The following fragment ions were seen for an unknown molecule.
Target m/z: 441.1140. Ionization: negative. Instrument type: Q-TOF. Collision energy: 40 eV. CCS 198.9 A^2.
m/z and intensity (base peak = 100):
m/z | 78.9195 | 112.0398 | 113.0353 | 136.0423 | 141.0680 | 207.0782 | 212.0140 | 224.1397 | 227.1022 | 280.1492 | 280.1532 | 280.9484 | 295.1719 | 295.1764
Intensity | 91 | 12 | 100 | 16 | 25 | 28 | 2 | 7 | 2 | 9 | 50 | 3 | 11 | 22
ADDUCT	[M-H]-
FORMULA	C18H27BrN4O4
SMILES	CC(NC(=O)CN(C)C(=O)c1ccc(Br)o1)C(=O)NCCN1CCCCC1
